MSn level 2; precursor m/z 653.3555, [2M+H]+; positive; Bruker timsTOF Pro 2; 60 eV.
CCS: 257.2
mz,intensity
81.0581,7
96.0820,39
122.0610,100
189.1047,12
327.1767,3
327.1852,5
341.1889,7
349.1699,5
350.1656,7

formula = C18H22N4O2
fragments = 122.0610 C7H8NO+; 96.0820 C6H10N+; 81.0581 C5H7N+
smiles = Cc1ccn(C)c1C(=O)NCC1CC(=O)N(C)C1c1ccncc1
